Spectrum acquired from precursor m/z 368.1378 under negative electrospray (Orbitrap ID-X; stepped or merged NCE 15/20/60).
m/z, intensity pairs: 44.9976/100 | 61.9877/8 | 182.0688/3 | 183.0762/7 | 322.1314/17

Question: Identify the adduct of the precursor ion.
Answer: [M+HCOO]-
Question: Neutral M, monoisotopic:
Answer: 323.1394
Question: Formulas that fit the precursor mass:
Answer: C14H18FN5O3 (+0.7 ppm), C12H20F3N5S (+1.4 ppm), C16H22ClN3O2 (-1.4 ppm); 18 CHNOPSFCl formulas within 5 ppm
Question: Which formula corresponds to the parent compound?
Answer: C14H18FN5O3
Question: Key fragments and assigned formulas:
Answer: 322.1314 C14H17FN5O3-
Question: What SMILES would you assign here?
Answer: O=C(NC1CCOCC1)N1CCN(c2ncc(F)cn2)C(=O)C1
